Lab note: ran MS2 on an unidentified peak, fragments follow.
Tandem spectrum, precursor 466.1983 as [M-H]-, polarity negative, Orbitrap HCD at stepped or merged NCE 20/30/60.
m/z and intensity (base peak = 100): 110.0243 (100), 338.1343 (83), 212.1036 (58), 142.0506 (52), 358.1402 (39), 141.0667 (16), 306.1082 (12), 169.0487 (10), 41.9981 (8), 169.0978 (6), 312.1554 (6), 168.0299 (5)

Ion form [M-H]-; neutral M computed as 466.1983 + 1.0073 = 467.2056.
Taking C22H30FN3O7 from the 91 candidates at 5 ppm (-2.6 ppm error, RDBE 9).
Breaking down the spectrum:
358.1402 C18H20N3O5-, loss of C4H9FO2
338.1343 C15H20N3O6-, loss of C7H9FO
212.1036 C9H14N3O3-, loss of C13H15FO4
142.0506 C6H8NO3-, loss of C16H21FN2O4
110.0243 C5H4NO2-, loss of C17H25FN2O5
The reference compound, COC(=O)CC(NC(=O)C(C)NC(=O)C(NC(=O)OCc1ccccc1)C(C)C)C(=O)CF, has the formula C22H30FN3O7.
Class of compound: Hybrid peptides
